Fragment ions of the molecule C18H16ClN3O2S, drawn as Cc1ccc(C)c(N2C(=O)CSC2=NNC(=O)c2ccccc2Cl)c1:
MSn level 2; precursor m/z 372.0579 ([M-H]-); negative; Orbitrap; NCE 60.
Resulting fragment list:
57.975	100
145.076	92
41.998	60	CNO-
